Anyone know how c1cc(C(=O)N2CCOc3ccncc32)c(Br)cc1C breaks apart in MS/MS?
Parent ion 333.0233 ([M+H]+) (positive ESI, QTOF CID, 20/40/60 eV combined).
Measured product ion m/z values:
- (89.0387, 18)
- (90.0467, 43)
- (135.0558, 18)
- (168.9657, 35)
- (196.9604, 100)
- (333.0233, 95)
